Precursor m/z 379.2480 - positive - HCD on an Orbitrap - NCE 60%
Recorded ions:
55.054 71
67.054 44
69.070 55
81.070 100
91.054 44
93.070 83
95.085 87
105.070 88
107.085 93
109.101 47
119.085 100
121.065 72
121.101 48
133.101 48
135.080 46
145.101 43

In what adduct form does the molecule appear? [M+H]+. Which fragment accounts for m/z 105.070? C8H9+. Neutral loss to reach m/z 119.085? C13H24O5. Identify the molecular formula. C22H34O5. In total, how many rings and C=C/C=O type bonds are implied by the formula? 6. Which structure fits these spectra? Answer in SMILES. CC(=O)OCC1=CC(=O)CC2C1(C)CCC(C)C2(C)CCC(C)CC(=O)O.
